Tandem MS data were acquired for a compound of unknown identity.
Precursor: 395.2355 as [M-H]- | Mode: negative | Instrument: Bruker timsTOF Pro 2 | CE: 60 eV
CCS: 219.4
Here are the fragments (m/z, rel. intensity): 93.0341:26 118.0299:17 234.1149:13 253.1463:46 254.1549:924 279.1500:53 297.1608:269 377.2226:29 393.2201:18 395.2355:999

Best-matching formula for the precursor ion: C24H31N2O3-
Annotate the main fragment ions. 297.1608 C18H21N2O2-, 279.1500 C18H19N2O-, 254.1549 C17H20NO-
Formula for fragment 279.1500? C18H19N2O-
Formula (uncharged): C24H32N2O3
Rings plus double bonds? 10
Putative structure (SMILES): O=C(NC1CCC(O)CC1)c1ccc(NC(=O)C23CC4CC(CC(C4)C2)C3)cc1
Any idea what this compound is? N-{4-[(4-hydroxycyclohexyl)carbamoyl]phenyl}adamantane-1-carboxamide
